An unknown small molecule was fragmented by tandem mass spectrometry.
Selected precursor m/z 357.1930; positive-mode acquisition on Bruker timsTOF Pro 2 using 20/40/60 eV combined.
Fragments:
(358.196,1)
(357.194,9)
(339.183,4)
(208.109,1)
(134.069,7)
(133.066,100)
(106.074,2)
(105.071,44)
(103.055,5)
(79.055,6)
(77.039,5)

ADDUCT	[M+H]+
FORMULA	C19H24N4O3
SMILES	Cc1ccc(C)c(C(=O)NC2CCCCN(Cc3nc(C)no3)C2=O)c1
